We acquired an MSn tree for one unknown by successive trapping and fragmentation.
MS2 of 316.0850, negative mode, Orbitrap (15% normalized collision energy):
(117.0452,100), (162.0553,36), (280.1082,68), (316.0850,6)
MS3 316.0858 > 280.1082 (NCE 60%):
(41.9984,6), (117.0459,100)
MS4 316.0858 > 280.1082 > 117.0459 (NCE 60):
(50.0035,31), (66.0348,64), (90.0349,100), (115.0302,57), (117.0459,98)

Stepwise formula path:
C16H15ClN3O2- -(ClH)-> C16H14N3O2- -(C9H9NO2)-> C7H5N2-
1. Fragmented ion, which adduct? [M+Cl]-
2. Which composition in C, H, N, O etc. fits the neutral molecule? C16H15N3O2
3. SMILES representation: N#Cc1ccc(NC(=O)NCC(O)c2ccccc2)cc1
